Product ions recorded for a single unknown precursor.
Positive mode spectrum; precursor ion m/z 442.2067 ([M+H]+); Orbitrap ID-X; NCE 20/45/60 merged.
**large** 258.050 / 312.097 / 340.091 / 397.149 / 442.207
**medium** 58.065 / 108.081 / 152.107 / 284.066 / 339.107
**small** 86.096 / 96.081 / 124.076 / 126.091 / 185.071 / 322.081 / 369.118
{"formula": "C23H28FN5OS", "smiles": "CN(C)CCCNC(=O)C1CCN(c2nc3ccc(-c4ccccc4F)nc3s2)CC1", "name": "N-[3-(DIMETHYLAMINO)PROPYL]-1-[5-(2-FLUOROPHENYL)-[1,3]THIAZOLO[5,4-B]PYRIDIN-2-YL]PIPERIDINE-4-CARBOXAMIDE"}
